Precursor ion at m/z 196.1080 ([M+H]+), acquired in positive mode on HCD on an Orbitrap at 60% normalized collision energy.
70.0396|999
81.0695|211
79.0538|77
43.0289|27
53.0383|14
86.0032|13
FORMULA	C9H13N3O2
SMILES	O=C(O)C1CCCCC1n1cncn1
